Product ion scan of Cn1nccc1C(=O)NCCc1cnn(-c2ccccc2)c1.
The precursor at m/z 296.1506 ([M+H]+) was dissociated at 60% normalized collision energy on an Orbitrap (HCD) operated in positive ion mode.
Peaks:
{171.0918, 12} C11H11N2+, {156.0681, 4} C10H8N2+, {155.0602, 4} C10H7N2+, {144.0807, 6}, {143.0728, 3}, {130.0650, 7}, {127.0501, 5}, {117.0697, 3}, {115.0540, 2}, {109.0394, 100} C5H5N2O+, {105.0445, 3}, {104.0492, 13}, {95.0489, 16}, {83.0601, 3} C4H7N2+, {77.0383, 4} C6H5+, {68.0492, 6}, {54.0336, 10} C3H4N+
